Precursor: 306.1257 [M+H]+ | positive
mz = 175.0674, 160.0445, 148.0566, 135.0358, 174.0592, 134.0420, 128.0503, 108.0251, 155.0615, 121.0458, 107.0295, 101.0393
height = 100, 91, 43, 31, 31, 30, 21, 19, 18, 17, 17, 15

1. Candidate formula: C15H16FN3O3
2. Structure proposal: Cc1nc2cc(F)cc(C(=O)N(C)C(C)C(=O)O)c2nc1C
3. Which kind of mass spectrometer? Bruker timsTOF Pro 2
4. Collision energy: 60 eV
5. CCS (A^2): 165.6
